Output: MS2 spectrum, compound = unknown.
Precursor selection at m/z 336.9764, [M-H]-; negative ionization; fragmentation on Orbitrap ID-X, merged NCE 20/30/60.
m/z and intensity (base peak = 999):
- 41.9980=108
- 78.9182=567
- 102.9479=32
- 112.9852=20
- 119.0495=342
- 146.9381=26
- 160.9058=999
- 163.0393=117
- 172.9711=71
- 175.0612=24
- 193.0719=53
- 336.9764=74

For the [M-H]- case the neutral comes to 336.9764 + 1.0073 = 337.9837 Da.
The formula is C12H11BrN4OS (-0.1 ppm, RDBE 9).
Observed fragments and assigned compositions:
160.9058 C4H2BrS-, loss of C8H8N4O
78.9182 Br-, loss of C12H10N4OS; bromide
41.9980 CNO-, loss of C11H10BrN3S; cyanate
Cleavage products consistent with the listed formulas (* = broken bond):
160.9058 *c1cc(Br)cs1
Answer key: 4-bromo-N-[1-(pyrazin-2-yl)azetidin-3-yl]thiophene-2-carboxamide (C12H11BrN4OS); SMILES O=C(NC1CN(c2cnccn2)C1)c1cc(Br)cs1
